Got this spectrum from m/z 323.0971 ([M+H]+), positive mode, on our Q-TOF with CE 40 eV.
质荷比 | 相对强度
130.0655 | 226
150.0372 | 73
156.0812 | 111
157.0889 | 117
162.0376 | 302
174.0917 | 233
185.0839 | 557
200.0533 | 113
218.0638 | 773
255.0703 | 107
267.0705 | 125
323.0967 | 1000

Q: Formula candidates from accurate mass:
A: C11H19ClF4N2S (+1.4 ppm), C17H14N4OS (+3.1 ppm), C11H17Cl2FN6 (+7.0 ppm); 73 CHNOPSFCl formulas within 10 ppm
Q: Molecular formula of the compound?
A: C17H14N4OS
Q: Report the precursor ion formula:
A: C17H15N4OS+
Q: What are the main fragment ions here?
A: 267.0705 C14H11N4S+; 255.0703 C13H11N4S+; 200.0533 C12H10NS+; 162.0376 C9H8NS+; 130.0655 C9H8N+
Q: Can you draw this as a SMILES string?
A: O=C1CCCN1c1ccc(-c2csc(-c3cnccn3)n2)cc1
